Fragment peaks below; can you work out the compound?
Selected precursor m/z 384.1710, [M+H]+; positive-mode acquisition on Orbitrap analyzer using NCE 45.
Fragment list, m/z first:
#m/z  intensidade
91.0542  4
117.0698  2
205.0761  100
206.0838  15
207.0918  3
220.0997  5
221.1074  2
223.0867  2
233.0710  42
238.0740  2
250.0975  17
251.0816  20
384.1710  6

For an [M+H]+ ion, the uncharged species has mass 384.1710 - 1.0073 = 383.1637 Da.
5 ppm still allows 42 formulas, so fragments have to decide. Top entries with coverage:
C17H26F4NO2P 0.0 ppm, 100%
C24H21N3O2 +0.9 ppm, 100%
C21H22FN3O3 -2.1 ppm, 100%
Parsimony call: C24H21N3O2 (+0.9 ppm, RDBE 16) beats C21H22FN3O3, which covers the fragments equally but needs more heteroatom kinds.
Fragment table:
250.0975 C15H12N3O+, loss of C9H10O
233.0710 C15H9N2O+, loss of C9H13NO
207.0918 C14H11N2+, loss of C10H11NO2
206.0838 C14H10N2+, loss of C10H12NO2
205.0761 C14H9N2+, loss of C10H13NO2
91.0542 C7H7+, loss of C17H15N3O2; benzyl/tropylium
Record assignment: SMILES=O=C(NC(CO)Cc1ccccc1)c1cc(-c2ccccn2)nc2ccccc12; formula=C24H21N3O2
